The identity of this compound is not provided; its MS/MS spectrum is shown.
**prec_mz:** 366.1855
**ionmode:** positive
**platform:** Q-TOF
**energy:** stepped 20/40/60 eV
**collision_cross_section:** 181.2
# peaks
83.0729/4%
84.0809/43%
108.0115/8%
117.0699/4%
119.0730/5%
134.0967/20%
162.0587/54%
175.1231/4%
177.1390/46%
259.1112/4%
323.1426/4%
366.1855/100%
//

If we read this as [M+H]+, the neutral should be 366.1855 - 1.0073 = 365.1782 Da.
Elemental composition C18H27N3O3S (+2.5 ppm, RDBE 7), picked from 51 formulas within 10 ppm.
Peak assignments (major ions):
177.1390 C11H17N2+, loss of C7H11NO3S
162.0587 C6H12NO2S+, loss of C12H16N2O
134.0967 C9H12N+, loss of C9H16N2O3S
108.0115 C2H6NO2S+, loss of C16H22N2O
84.0809 C5H10N+, loss of C13H18N2O3S; tetrahydropyridinium (piperidine type)
Hit: 1-(1-methanesulfonylpiperidine-3-carbonyl)-4-(2-methylphenyl)piperazine, C18H27N3O3S, S(C)(=O)(=O)N1CCCC(C(=O)N2CCN(c3ccccc3C)CC2)C1
